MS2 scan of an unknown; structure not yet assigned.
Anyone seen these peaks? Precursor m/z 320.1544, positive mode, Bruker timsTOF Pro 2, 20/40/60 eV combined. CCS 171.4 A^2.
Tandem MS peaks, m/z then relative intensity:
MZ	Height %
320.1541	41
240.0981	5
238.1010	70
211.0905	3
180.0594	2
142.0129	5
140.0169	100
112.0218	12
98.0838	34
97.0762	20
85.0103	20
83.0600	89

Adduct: [M+H]+
Formula: C15H21N5OS
Smiles: n1csc(C(=O)N2CCN(C)C(c3nccn3C)C2)c1CC
Name: 4-(4-ethyl-1,3-thiazole-5-carbonyl)-1-methyl-2-(1-methyl-1H-imidazol-2-yl)piperazine
